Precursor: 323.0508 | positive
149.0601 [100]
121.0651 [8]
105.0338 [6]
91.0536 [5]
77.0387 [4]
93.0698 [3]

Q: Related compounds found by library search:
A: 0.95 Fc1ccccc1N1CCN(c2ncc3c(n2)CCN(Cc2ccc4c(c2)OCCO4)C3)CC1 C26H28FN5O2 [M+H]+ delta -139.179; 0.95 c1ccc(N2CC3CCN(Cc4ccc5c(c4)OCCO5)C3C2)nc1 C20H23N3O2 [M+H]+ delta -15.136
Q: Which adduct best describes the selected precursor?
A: [M+H]+
Q: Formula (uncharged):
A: C16H15ClO3S
Q: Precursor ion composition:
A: C16H16ClO3S+
Q: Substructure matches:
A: benzene ring, aryl chloride
Q: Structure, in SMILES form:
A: c1ccc(CS(=O)Cc2ccccc2Cl)c2c1OCCO2
Q: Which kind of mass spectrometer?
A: Bruker timsTOF Pro 2
Q: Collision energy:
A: 40 eV
Q: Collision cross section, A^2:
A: 241.1
